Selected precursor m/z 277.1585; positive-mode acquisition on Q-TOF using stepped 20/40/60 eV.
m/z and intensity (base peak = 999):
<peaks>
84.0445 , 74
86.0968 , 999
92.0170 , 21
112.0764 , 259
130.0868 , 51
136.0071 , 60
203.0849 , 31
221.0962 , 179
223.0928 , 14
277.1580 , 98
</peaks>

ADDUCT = [M+H]+
FORMULA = C12H24N2O3S
GROUPS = urea
SMILES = CCN(C(=O)NCCS(=O)(=O)C(C)(C)C)C1CC1
